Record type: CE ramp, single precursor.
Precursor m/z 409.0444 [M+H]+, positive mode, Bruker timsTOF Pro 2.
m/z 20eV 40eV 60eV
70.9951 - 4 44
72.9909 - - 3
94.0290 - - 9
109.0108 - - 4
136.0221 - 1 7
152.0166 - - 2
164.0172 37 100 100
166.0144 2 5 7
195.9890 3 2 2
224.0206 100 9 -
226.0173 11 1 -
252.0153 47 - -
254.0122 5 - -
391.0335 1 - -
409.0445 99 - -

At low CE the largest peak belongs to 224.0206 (C10H10NOS2+); by high CE, 164.0172 (C8H6NOS+) is largest.
Q: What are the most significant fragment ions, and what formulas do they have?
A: 252.0153 C11H10NO2S2+; 224.0206 C10H10NOS2+; 164.0172 C8H6NOS+; 70.9951 C3H3S+
Q: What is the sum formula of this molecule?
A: C18H17ClN2O3S2
Q: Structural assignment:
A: COc1ccc(NC(=O)C(C)SCc2csc(-c3ccco3)n2)cc1Cl
